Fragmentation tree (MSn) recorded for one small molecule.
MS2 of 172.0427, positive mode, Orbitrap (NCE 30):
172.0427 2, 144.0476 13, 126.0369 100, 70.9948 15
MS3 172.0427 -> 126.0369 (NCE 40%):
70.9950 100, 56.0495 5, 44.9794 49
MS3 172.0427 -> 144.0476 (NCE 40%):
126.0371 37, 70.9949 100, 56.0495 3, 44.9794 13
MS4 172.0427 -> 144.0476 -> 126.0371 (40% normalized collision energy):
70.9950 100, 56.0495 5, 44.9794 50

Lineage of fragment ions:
C7H10NO2S+ -(CH2O2)-> C6H8NS+
C7H10NO2S+ -(CO)-> C6H10NOS+ -(H2O)-> C6H8NS+
Precursor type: [M+H]+
Which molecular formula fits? C7H9NO2S
SMILES: CCc1nc(CC(=O)O)cs1
Compound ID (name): 2-(2-ethyl-1,3-thiazol-4-yl)acetic acid
